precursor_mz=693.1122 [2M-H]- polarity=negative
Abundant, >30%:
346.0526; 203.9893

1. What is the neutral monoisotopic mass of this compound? 347.0594
2. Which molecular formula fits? C14H18ClNO5S
3. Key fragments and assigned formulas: 346.0526 C14H17ClNO5S-, 203.9893 C7H7ClNO2S-
4. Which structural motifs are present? carboxylic acid; sulfonamide; benzene ring; aryl chloride
5. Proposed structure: Cc1ccc(S(=O)(=O)NCC2(C(=O)O)CCOCC2)cc1Cl
6. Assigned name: 4-[(3-chloro-4-methylbenzenesulfonamido)methyl]oxane-4-carboxylic acid
7. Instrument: Bruker timsTOF Pro 2
8. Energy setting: 20/40/60 eV combined
9. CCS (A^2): 242.2
